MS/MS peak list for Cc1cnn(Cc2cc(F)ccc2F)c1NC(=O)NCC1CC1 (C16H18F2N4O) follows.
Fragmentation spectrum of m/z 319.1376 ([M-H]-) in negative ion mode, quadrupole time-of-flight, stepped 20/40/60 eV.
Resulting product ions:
strong (>30%): 202.079
medium (5-30%): 158.042 174.073 186.048 200.064
weak (<5%): 134.042 222.085
CCS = 175.1
